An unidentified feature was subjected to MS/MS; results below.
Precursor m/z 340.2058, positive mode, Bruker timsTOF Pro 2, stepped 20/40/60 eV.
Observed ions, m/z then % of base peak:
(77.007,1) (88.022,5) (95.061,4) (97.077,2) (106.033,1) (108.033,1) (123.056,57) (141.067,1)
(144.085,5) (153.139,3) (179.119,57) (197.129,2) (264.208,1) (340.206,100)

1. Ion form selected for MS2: [M+H]+
2. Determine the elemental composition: C17H29N3O2S
3. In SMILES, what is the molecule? CCc1c(C(=O)N2CCS(=O)C(C)(C)CC2)cnn1CC(C)C
